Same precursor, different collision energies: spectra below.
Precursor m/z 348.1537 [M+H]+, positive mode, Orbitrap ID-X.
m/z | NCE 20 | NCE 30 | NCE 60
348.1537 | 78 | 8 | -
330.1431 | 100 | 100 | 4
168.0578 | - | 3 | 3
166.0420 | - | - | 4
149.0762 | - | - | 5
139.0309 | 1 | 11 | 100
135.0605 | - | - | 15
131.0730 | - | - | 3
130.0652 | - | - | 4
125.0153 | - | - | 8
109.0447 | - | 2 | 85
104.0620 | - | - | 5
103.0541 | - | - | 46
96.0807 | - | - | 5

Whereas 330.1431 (C20H22ClFN+) is the most intense fragment under gentle conditions, 139.0309 (C8H8Cl+) prevails under harsh ones.
Formula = C20H23ClFNO
Smiles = OC(CN1CCC(Cc2ccc(F)cc2)CC1)c1ccc(Cl)cc1
Name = Eliprodil
